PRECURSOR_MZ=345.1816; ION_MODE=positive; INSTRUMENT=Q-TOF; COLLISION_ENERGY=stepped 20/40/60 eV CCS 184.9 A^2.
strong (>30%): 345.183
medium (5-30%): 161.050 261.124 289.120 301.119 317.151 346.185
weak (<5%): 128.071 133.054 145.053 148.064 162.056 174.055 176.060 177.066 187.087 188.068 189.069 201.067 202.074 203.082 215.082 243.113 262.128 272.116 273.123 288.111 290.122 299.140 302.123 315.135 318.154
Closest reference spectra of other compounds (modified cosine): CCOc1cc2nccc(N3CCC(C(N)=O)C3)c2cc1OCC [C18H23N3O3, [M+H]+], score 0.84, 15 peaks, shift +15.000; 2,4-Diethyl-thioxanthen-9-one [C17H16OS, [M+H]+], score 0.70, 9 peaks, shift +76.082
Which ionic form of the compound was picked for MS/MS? [M+H]+
Monoisotopic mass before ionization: 344.1736
Which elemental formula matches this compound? C19H24N2O4
What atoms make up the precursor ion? C19H25N2O4+
Exercise: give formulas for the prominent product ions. 317.151 C17H21N2O4+; 301.119 C16H17N2O4+; 289.120 C15H17N2O4+; 261.124 C14H17N2O3+; 201.067 C11H9N2O2+
SMILES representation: CCOc1cc2nccc(N3CCC(C(=O)O)CC3)c2cc1OCC
Common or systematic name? 1-(6,7-diethoxyquinolin-4-yl)piperidine-4-carboxylic acid
